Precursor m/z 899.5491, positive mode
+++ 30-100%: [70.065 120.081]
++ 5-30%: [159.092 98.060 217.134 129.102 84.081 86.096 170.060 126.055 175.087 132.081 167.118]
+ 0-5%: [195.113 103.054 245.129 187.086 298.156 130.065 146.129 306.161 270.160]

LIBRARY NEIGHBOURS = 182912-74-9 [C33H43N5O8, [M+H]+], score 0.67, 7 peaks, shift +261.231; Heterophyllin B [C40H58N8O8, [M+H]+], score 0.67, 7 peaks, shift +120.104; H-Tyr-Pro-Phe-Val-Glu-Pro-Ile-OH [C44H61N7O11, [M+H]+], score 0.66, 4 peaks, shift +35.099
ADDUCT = [M+H]+
FORMULA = C48H70N10O7
FRAGMENTS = 159.092 C10H11N2+, 132.081 C9H10N+, 129.102 C6H13N2O+, 120.081 C8H10N+, 86.096 C5H12N+, 84.081 C5H10N+, 70.065 C4H8N+
DIAGNOSTIC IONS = 159.092 = tryptophan immonium, 130.065 = indolylmethyl (quinolinium), 120.081 = phenylalanine immonium, 86.096 = leucine/isoleucine immonium
SMILES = CCC(C)C(NC(=O)C(N)CC(C)C)C(=O)N1CCCC1C(=O)N1CCCC1C(=O)NC(Cc1ccccc1)C(=O)NC(Cc1c[nH]c2ccccc12)C(=O)NC(CCCCN)C(N)=O
INSTRUMENT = Orbitrap ID-X
COLLISION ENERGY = NCE 60
